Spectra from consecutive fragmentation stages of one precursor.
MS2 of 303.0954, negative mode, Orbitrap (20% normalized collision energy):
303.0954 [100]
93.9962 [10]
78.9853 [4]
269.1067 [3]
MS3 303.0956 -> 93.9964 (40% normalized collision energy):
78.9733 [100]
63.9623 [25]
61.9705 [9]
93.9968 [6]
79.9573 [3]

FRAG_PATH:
C11H19N4O2S2- -(C10H15N3S)-> CH4NO2S-
{"adduct": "[M-H]-", "formula": "C11H20N4O2S2", "smiles": "CC(C)c1nsc(CN2CCC(NS(C)(=O)=O)C2)n1"}
